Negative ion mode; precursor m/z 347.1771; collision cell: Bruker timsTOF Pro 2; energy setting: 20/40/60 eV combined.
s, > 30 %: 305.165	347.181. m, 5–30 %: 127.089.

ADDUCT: [M-H]-
FORMULA: C22H24N2O2
PRECURSOR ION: C22H23N2O2-
FRAGMENTS: 127.089 C6H11N2O-
SMILES: CC(=O)N(C)CC(=O)NCC1CC2c3ccccc3C1c1ccccc12
